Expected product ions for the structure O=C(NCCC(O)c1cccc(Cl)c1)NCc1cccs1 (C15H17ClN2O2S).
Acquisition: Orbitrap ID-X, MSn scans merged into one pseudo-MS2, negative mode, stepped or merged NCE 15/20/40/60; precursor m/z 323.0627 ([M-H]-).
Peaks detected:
<mz>41.9983 43.0187 44.0139 72.0453 153.0110 184.0529 210.0321 323.0617</mz>
<intensity>24 59 28 49 49 100 23 49</intensity>
<label>"CNO-" "C2H3O-" "CH2NO-" "C3H6NO-" "C8H6ClO-" "C9H11ClNO-" "C10H9ClNO2-" "C15H16ClN2O2S-"</label>
